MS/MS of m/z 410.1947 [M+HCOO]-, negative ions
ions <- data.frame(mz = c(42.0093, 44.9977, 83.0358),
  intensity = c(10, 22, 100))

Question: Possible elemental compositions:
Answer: C19H23N7O (+0.2 ppm), C15H28FN3O6 (+0.8 ppm), C13H28ClF4N5 (-1.2 ppm); 21 CHNOPSFCl formulas within 5 ppm
Question: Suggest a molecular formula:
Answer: C19H23N7O
Question: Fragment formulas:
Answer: 83.0358 C2H3N4-
Question: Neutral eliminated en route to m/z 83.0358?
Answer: C18H21N3O3
Question: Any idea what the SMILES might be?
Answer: c1(CC(C(=O)NCc2cccc(N(C)C)n2)n2nnnc2C)ccccc1
Question: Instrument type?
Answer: Orbitrap ID-X
Question: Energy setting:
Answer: NCE 60
